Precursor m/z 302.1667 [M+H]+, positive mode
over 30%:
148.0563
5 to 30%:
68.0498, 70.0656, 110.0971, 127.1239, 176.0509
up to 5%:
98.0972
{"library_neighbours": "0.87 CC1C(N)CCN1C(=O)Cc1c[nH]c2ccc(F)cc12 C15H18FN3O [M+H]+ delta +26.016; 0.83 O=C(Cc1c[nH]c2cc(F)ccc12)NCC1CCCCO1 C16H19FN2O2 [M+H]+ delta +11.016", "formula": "C17H20FN3O", "fragments": "176.0509 C10H7FNO+; 148.0563 C9H7FN+; 127.1239 C7H15N2+; 110.0971 C7H12N+; 68.0498 C4H6N+", "diagnostic_ions": "70.0656 = pyrrolinium (proline/pyrrolidine immonium)", "smiles": "O=C(Cc1c[nH]c2cc(F)ccc12)N(C1CC1)C1CCNC1", "instrument": "Bruker timsTOF Pro 2", "collision_energy": "40 eV", "ccs": "171.9"}
